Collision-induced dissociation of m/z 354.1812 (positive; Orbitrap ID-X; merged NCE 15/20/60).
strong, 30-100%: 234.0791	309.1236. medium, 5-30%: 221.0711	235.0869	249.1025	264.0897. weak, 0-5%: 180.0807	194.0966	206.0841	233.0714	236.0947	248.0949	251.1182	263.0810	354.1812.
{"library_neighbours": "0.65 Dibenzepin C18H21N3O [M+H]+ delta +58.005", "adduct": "[M+H]+", "neutral_mass": "353.1739", "formula": "C20H23N3O3", "precursor_ion": "C20H24N3O3+", "fragments": "309.1236 C18H17N2O3+, 264.0897 C16H12N2O2+, 249.1025 C16H13N2O+, 235.0869 C15H11N2O+, 234.0791 C15H10N2O+", "class": "Phenylpyridines", "smiles": "COc1cc(-c2cn(C)c(=O)c3cnccc23)cc(OC)c1CN(C)C"}
